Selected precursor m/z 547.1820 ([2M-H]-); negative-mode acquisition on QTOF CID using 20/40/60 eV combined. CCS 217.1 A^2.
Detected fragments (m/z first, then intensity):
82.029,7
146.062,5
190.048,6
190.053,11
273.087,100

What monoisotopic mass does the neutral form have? 274.0954
Precursor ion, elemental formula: C28H27N4O8-
Product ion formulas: 273.087 C14H13N2O4-, 146.062 C9H8NO-, 82.029 C4H4NO-
Assignment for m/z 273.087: C14H13N2O4-
Molecular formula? C14H14N2O4
Rings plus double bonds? 9
Detected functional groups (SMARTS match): carboxylic acid; amide; benzene ring
Structure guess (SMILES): O=C(O)CCc1ccc(NC(=O)Cc2ccon2)cc1
So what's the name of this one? 3-{4-[2-(1,2-oxazol-3-yl)acetamido]phenyl}propanoic acid
